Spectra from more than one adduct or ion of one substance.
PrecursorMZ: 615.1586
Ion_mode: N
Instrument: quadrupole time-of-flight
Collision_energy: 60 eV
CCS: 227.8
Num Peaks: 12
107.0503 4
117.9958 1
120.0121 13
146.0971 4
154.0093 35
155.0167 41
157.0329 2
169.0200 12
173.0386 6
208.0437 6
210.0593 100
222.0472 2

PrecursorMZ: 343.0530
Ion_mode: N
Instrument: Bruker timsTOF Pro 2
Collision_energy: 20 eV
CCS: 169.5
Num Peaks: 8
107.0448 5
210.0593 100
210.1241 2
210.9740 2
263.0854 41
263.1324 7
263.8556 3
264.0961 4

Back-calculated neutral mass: 308.0829 from 615.1586 as [2M-H]-, 308.0836 from 343.0530 as [M+Cl]-.
Chemical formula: C14H16N2O4S. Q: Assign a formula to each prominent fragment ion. from the [M+Cl]- precursor, 264.0961 C13H16N2O2S-; 263.0854 C13H15N2O2S-; 210.0593 C10H12NO2S-. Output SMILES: c1ccc(CC(=O)O)cc1S(=O)(=O)N(CC=C)CCC#N.
